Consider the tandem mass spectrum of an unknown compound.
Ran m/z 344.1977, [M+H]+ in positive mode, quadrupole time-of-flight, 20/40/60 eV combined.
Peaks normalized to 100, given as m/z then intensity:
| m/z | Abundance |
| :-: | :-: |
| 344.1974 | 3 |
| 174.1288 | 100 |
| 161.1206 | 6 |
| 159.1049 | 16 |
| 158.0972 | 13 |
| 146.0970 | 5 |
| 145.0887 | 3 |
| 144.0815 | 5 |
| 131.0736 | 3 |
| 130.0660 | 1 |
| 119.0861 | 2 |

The [M+H]+ assignment implies a neutral mass of 344.1977 - 1.0073 = 343.1904 Da.
Elemental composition C19H25N3O3 (+2.4 ppm, RDBE 9), picked from 39 formulas within 10 ppm.
The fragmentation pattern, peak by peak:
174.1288 C12H16N+, loss of C7H10N2O3
161.1206 C11H15N+, loss of C8H11N2O3
159.1049 C11H13N+, loss of C8H13N2O3
158.0972 C11H12N+, loss of C8H14N2O3
146.0970 C10H12N+, loss of C9H14N2O3
144.0815 C10H10N+, loss of C9H16N2O3
The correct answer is 1-{[5-(3-methoxyoxolan-3-yl)-1,3,4-oxadiazol-2-yl]methyl}-7,8-dimethyl-1,2,3,4-tetrahydroquinoline, C19H25N3O3, SMILES COC1(c2nnc(CN3CCCc4ccc(C)c(C)c43)o2)CCOC1.
